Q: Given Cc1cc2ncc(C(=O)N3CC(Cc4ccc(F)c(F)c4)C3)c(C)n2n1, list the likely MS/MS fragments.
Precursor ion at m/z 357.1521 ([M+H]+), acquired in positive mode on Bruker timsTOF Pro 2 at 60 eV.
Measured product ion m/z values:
strong (>30%): 105.0453 119.0609 127.0359 146.0716 174.0667
medium (5-30%): 78.0346 108.0562 147.0644
Collision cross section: 180.2
